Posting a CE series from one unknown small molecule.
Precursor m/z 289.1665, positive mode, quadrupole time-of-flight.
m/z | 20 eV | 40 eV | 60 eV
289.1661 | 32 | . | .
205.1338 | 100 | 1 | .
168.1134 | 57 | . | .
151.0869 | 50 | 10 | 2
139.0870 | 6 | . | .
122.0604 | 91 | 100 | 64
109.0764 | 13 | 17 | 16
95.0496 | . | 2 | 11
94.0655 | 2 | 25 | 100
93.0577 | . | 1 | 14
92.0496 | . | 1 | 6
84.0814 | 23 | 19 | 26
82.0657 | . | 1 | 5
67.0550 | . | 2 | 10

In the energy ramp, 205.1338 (C12H17N2O+) starts as the base peak and 94.0655 (C6H8N+) ends as it.
Anyone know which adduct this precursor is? [M+H]+
Top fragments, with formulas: 205.1338 C12H17N2O+; 168.1134 C8H14N3O+; 151.0869 C8H11N2O+; 122.0604 C7H8NO+; 109.0764 C6H9N2+; 94.0655 C6H8N+; 93.0577 C6H7N+; 84.0814 C5H10N+
Proposed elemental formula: C15H20N4O2
Structure, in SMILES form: Oc1ccc(C)nc1CNC1(c2noc(C)n2)CCCC1
